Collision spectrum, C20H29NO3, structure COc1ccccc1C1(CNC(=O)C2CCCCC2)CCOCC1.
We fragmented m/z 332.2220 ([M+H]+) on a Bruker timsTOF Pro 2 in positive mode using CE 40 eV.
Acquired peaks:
{"productMz": [83.086, 91.054, 96.081, 97.065, 121.065, 128.107, 144.057, 145.064, 146.072, 158.073, 159.081, 161.096, 172.089, 175.112, 187.112, 205.122], "int": [100, 13, 6, 13, 35, 27, 16, 11, 6, 13, 35, 20, 25, 19, 41, 10], "assignment": ["C6H11+", "C7H7+", "C6H10N+", "C6H9O+", "C8H9O+", "C7H14NO+", "C10H8O+", "C10H9O+", "C10H10O+", "C11H10O+", "C11H11O+", "C11H13O+", "C12H12O+", "C12H15O+", "C13H15O+", "C13H17O2+"]}
